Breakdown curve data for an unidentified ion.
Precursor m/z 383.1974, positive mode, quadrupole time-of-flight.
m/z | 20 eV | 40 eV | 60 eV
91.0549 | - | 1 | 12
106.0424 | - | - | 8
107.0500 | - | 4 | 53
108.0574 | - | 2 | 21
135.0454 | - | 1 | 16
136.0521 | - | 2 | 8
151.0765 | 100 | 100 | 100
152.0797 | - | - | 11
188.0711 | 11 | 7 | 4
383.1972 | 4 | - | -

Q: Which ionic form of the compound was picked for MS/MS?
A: [M+H]+
Q: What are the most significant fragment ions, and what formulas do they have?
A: 188.0711 C11H10NO2+, 151.0765 C9H11O2+, 135.0454 C8H7O2+, 108.0574 C7H8O+, 107.0500 C7H7O+, 91.0549 C7H7+
Q: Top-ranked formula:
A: C22H26N2O4
Q: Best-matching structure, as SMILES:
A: CCN(Cc1ccc(OC)c(OC)c1)C(=O)c1ccc2c(c1)CCCC(=O)N2
